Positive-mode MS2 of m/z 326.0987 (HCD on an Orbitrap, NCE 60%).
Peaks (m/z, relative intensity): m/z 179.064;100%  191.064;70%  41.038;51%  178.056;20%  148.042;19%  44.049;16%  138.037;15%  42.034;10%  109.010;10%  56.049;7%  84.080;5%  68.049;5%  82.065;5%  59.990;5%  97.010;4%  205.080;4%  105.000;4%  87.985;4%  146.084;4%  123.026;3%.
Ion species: [M+H]+. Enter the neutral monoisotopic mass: 325.0919. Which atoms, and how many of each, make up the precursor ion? C14H20N3O2S2+. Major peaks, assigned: 191.064 C10H11N2S+, 179.064 C9H11N2S+, 178.056 C9H10N2S+, 148.042 C5H10NO2S+, 41.038 C3H5+. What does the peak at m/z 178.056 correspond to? C9H10N2S+. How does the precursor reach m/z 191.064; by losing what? C4H9NO2S. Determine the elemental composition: C14H19N3O2S2. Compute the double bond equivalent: 7. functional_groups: sulfonamide; thiophene; pyrazole. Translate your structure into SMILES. Cc1nn(CCNS(=O)(=O)C2CC2)c(C)c1-c1cccs1.
